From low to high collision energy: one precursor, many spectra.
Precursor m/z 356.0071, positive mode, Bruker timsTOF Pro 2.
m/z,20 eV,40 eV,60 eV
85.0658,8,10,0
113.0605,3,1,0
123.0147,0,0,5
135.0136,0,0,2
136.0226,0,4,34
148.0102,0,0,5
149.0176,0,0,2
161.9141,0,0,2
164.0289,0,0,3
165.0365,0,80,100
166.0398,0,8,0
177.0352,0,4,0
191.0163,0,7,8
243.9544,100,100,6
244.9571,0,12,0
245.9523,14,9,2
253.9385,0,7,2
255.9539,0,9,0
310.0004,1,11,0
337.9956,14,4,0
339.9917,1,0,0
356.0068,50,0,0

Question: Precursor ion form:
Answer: [M+H]+
Question: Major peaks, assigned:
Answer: 337.9956 C13H13BrN3OS+, 310.0004 C12H13BrN3S+, 243.9544 C7H7BrN3S+
Question: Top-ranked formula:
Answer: C13H14BrN3O2S
Question: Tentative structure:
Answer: O=C(Nc1cc(-c2ccc(Br)s2)n[nH]1)C1CCOCC1
